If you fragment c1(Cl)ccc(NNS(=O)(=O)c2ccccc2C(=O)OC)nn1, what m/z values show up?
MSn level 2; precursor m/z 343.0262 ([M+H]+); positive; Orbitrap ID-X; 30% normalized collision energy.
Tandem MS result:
(52.018, 3)
(79.029, 3) <C4H3N2+>
(87.995, 9)
(135.044, 5) <C8H7O2+>
(143.012, 100) <C4H4ClN4+>
(144.020, 38)
(183.011, 47) <C8H7O3S+>
(199.006, 30) <C8H7O4S+>
(311.000, 3) <C11H8ClN4O3S+>
